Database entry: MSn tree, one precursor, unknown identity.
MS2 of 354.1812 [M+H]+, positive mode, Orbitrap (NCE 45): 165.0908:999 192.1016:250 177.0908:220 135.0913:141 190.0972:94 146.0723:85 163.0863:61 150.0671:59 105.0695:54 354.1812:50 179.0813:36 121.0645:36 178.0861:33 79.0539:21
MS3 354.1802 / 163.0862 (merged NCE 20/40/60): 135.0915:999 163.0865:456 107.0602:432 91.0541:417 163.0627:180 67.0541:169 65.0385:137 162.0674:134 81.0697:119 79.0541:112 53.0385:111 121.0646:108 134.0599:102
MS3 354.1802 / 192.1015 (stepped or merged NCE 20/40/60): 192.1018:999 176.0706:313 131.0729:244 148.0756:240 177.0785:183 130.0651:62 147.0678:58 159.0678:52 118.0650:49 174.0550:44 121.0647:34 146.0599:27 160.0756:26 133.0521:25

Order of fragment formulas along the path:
C20H24N3O3+, minus C11H13NO2 gives C9H11N2O+
C20H24N3O3+, minus C9H10N2O gives C11H14NO2+
formula	C20H23N3O3
smiles	c1c2c(cc(OC)c1OC)CCN(C(=O)c1cc3c(nn1)CCCC3)C2
